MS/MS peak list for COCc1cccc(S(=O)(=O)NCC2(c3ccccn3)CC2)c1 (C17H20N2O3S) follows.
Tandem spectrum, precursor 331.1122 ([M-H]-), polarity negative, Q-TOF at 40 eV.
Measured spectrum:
<mzs>107.050 118.066 121.066 136.077 144.054 185.028 200.039 331.111</mzs>
<intensities>18 68 59 18 8 100 33 55</intensities>
<ion>"C7H7O-" "C8H8N-" "C8H9O-" "" "" "C8H9O3S-" "C8H10NO3S-" "C17H19N2O3S-"</ion>
